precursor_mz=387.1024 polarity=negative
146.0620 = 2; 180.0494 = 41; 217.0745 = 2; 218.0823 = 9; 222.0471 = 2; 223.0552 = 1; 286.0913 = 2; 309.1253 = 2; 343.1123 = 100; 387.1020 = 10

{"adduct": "[M-H]-", "candidate_formulas": "C19H20N2O5S (+1.0 ppm), C16H21FN2O6S (-2.0 ppm), C11H19ClF2N6O5 (+6.0 ppm), C13H23F6O2PS (+9.3 ppm); 163 CHNOPSFCl formulas within 10 ppm", "formula": "C19H20N2O5S", "fragments": "343.1123 C18H19N2O3S-, 218.0823 C12H12NO3-, 180.0494 C9H10NOS-", "neutral_losses": "CO2 (carbon dioxide) to 343.1123", "groups": "carboxylic acid, amide, lactam, methoxy, benzene ring, thiophene", "smiles": "COc1ccc(CNC(=O)C2CC(=O)N(C)C2c2cccs2)cc1C(=O)O", "instrument": "Bruker timsTOF Pro 2", "collision_energy": "20 eV", "ccs": "189.2"}
